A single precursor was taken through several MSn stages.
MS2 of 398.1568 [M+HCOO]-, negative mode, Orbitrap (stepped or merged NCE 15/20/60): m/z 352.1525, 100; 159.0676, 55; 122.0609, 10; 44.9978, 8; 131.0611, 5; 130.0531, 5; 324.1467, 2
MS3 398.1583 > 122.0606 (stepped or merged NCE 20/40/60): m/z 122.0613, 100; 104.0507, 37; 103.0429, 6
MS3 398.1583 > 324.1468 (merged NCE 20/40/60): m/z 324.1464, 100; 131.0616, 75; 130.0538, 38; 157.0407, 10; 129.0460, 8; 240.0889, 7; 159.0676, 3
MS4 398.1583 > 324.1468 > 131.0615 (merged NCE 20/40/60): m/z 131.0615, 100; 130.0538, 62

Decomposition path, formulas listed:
C18H20N7O4- -(C11H12N6O3)-> C7H8NO-
Q: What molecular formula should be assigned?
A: C17H19N7O2
Q: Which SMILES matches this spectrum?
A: O=C(Cc1ccc(-n2cnnn2)cc1)Nc1cnn(CC2CCCO2)c1
